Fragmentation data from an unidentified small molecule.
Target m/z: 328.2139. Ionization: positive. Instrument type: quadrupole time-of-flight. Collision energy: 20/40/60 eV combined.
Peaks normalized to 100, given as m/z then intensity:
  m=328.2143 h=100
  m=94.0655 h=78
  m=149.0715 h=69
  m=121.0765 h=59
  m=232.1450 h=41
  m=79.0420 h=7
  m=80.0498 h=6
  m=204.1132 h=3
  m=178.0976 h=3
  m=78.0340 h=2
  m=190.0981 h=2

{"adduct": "[M+H]+", "neutral_mass": "327.2059", "precursor_ion": "C18H26N5O+", "fragments": "232.1450 C13H18N3O+, 149.0715 C8H9N2O+, 121.0765 C7H9N2+, 94.0655 C6H8N+, 79.0420 C5H5N+", "formula": "C18H25N5O", "rdbe": "9", "groups": "amide, aniline nitrogen, pyridine, piperidine, pyrazole", "smiles": "Cc1cc(C)n(C2CCCN(C(=O)c3ccnc(N(C)C)c3)C2)n1", "name": "4-[3-(3,5-dimethyl-1H-pyrazol-1-yl)piperidine-1-carbonyl]-N,N-dimethylpyridin-2-amine"}
